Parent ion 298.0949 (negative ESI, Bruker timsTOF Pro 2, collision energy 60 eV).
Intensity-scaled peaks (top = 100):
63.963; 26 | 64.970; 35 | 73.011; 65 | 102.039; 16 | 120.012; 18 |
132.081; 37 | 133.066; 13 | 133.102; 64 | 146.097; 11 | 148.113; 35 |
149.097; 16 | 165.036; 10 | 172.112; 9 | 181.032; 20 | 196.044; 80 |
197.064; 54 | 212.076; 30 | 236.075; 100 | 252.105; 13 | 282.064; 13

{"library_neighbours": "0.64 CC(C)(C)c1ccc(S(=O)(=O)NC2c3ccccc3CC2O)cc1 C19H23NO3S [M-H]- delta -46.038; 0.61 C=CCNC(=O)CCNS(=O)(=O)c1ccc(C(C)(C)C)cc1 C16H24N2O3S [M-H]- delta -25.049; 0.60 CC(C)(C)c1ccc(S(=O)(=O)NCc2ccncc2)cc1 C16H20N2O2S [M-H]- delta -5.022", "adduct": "[M-H]-", "candidate_formulas": "C14H13N5O3 (+1.1 ppm), C7H19ClN7O2P (-1.5 ppm), C14H21NO2S2 (+2.7 ppm); 31 CHNOPSFCl formulas within 10 ppm", "formula": "C14H21NO2S2", "rdbe": "5", "smiles": "c1cc(S(=O)(=O)NCC2CSC2)ccc1C(C)(C)C"}
